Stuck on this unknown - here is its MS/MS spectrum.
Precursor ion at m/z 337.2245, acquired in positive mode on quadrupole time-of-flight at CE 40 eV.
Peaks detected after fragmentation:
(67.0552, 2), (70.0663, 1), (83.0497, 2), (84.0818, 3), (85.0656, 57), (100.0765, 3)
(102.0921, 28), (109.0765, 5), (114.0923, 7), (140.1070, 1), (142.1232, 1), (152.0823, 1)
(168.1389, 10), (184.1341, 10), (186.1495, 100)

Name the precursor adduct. [M+H]+
Monoisotopic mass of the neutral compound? 336.2161
Identify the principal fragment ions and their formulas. 186.1495 C10H20NO2+; 184.1341 C10H18NO2+; 168.1389 C10H18NO+; 114.0923 C6H12NO+; 109.0765 C6H9N2+; 102.0921 C5H12NO+; 85.0656 C5H9O+; 84.0818 C5H10N+
Any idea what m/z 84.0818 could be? C5H10N+
Loss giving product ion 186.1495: C7H9N3O
Give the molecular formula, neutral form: C17H28N4O3
How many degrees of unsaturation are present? 6
Predicted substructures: urea, pyrazole
Compound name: 3-[2-(1-methyl-1H-pyrazol-4-yl)ethyl]-1,1-bis[(oxolan-2-yl)methyl]urea
Translate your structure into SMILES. Cn1cc(CCNC(=O)N(CC2CCCO2)CC2CCCO2)cn1
